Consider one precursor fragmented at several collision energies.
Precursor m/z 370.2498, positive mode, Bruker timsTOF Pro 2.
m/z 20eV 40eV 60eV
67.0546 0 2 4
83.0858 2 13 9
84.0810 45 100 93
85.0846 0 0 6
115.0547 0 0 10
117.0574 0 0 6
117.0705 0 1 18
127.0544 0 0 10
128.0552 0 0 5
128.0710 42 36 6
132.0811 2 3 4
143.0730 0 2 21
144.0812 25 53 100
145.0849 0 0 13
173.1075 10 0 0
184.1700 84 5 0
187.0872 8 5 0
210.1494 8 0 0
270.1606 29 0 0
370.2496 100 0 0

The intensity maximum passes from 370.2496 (C22H32N3O2+) at low energy to 144.0812 (C10H10N+) at high energy.
Which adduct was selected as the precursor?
[M+H]+
Predicted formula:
C22H31N3O2
Annotated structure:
O=C(NCCc1c[nH]c2ccccc12)N1CCC(OCC2CCCC2)CC1
